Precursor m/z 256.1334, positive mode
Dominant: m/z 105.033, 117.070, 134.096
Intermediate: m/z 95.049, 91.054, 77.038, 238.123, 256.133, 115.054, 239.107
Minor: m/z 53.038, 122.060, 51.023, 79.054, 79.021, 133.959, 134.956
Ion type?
[M+H]+
Possible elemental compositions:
C16H17NO2 (+0.8 ppm), C6H15F2N7O2 (+2.3 ppm), C10H23Cl2N3 (-3.1 ppm), C13H18FNO3 (-3.7 ppm); 10 CHNOPSFCl formulas within 5 ppm
Which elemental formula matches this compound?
C16H17NO2
Which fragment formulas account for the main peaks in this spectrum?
239.107 C16H15O2+; 238.123 C16H16NO+; 134.096 C9H12N+; 117.070 C9H9+; 115.054 C9H7+; 105.033 C7H5O+; 91.054 C7H7+; 77.038 C6H5+
Write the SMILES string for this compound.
O=C(NC(CO)Cc1ccccc1)c1ccccc1
Record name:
N-benzoylphenylalaninol
Instrument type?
Orbitrap ID-X
Collision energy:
stepped or merged NCE 20/30/60
